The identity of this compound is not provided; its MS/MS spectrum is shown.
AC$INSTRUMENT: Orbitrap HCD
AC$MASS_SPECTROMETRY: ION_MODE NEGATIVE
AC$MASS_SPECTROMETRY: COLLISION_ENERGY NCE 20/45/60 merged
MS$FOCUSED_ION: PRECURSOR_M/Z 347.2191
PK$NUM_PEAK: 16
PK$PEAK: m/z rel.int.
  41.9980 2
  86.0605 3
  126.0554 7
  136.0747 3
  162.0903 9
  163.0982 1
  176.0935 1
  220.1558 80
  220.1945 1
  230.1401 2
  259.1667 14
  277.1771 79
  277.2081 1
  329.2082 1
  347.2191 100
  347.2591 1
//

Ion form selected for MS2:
[M-H]-
Neutral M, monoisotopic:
348.2274
Precursor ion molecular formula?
C17H27N6O2-
Main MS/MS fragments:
277.1771 C13H21N6O-, 259.1667 C13H19N6-, 220.1558 C11H18N5-, 162.0903 C8H10N4-, 136.0747 C6H8N4-, 126.0554 C6H8NO2-
What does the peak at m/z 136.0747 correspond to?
C6H8N4-
Which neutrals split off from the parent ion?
C4H8O2 (C4H8O2) to 259.1667
Which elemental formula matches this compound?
C17H28N6O2
RDB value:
7
Detected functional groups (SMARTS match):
amide; tertiary amine; aniline nitrogen; piperazine; pyrimidine
Structure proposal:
CCCC(=O)NCC(=O)Nc1c(C)nc(N2CCN(C)CC2)nc1C
